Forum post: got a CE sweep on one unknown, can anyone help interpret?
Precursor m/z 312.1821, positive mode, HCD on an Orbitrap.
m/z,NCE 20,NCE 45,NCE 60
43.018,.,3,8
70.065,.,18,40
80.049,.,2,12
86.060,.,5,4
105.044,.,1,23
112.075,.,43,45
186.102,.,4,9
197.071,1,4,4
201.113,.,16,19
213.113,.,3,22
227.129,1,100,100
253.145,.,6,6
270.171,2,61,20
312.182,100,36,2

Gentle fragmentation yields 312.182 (C17H22N5O+) as the main ion, while stronger fragmentation makes 227.129 (C13H15N4+) the main ion.
Ion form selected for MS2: [M+H]+. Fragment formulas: 270.171 C15H20N5+, 227.129 C13H15N4+, 213.113 C12H13N4+, 201.113 C11H13N4+, 112.075 C6H10NO+, 105.044 C6H5N2+, 80.049 C5H6N+, 70.065 C4H8N+. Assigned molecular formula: C17H21N5O. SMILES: CCc1cc(N2CCN(C(C)=O)CC2)nc(-c2ccncc2)n1.
